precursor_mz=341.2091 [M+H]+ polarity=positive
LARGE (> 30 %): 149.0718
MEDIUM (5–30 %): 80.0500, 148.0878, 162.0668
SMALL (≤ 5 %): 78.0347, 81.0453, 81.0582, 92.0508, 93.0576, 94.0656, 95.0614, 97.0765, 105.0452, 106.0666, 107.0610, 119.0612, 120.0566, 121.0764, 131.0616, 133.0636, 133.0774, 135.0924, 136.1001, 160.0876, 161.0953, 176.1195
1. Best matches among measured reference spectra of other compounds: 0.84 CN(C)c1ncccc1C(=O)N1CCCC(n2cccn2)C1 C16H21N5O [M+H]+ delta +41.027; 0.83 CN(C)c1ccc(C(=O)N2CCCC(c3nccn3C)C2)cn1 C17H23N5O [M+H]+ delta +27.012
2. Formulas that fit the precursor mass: C18H24N6O (+2.0 ppm), C18H32N2S2 (+3.3 ppm), C23H26F2 (+4.6 ppm); 34 CHNOPSFCl formulas within 10 ppm
3. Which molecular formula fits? C18H24N6O
4. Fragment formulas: 162.0668 C8H8N3O+, 149.0718 C8H9N2O+, 148.0878 C8H10N3+
5. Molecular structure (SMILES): CN1CCN(c2ccc(NC(=O)c3cc(C4CC4)n(C)n3)nc2)CC1
6. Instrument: Bruker timsTOF Pro 2
7. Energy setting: 60 eV
8. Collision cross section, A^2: 194.9
